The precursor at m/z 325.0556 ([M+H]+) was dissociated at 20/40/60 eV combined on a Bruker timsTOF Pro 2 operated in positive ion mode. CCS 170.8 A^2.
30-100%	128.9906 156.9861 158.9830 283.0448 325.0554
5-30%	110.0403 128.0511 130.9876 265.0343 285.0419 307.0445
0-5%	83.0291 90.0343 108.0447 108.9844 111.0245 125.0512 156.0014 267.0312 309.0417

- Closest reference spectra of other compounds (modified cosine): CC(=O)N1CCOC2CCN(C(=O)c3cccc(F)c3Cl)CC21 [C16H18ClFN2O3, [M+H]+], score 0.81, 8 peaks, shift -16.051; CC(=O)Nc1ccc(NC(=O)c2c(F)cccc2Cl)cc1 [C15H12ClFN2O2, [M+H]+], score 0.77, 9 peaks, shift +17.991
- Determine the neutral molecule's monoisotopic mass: 324.0477
- Formula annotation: C15H11ClF2N2O2
- Connectivity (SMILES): c1(F)ccc(Cl)cc1C(=O)Nc1ccc(F)c(NC(C)=O)c1
